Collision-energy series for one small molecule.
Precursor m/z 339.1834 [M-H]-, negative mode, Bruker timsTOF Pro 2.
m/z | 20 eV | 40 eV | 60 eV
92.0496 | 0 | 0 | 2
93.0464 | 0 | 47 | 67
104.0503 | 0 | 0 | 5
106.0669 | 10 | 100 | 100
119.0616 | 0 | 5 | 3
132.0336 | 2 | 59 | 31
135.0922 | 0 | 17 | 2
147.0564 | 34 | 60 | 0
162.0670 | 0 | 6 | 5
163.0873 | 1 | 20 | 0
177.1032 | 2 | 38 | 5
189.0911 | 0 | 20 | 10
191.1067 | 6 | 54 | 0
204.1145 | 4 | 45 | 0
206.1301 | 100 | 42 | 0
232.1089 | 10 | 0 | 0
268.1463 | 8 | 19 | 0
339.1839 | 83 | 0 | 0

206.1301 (C11H16N3O-) is most intense at low collision energy but is overtaken by 106.0669 (C7H8N-) at high collision energy.
{"fragments": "232.1089 C12H14N3O2-; 206.1301 C11H16N3O-; 204.1145 C11H14N3O-; 177.1032 C10H13N2O-; 163.0873 C9H11N2O-; 147.0564 C8H7N2O-; 135.0922 C8H11N2-; 132.0336 C7H4N2O-", "formula": "C19H24N4O2", "smiles": "Cc1ccc(NC(=O)CN(C)C(=O)c2cccnc2NC(C)C)cc1"}
